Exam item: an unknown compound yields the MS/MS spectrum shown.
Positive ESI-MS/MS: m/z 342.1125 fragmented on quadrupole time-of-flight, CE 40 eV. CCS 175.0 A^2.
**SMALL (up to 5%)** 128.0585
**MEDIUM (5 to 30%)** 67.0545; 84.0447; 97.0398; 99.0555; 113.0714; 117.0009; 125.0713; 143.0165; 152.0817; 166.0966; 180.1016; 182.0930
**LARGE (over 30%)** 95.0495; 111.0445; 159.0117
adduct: [M+H]+
formula: C14H19N3O5S
smiles: CCc1nnc(C2CN(S(=O)(=O)c3cc(C)oc3C)CCO2)o1
